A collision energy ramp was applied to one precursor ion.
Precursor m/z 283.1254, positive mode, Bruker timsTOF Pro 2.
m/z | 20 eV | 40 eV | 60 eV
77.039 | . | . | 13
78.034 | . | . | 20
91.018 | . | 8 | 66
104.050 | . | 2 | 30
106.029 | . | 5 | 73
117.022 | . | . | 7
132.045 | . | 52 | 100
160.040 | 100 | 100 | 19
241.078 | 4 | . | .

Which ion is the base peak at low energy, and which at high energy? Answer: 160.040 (C9H6NO2+) and 132.045 (C8H6NO+), respectively.
1. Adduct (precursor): [M+H]+
2. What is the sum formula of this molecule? C14H16F2N2O2
3. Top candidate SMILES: Cc1nc2c(C(=O)N(CC(F)F)C(C)C)cccc2o1
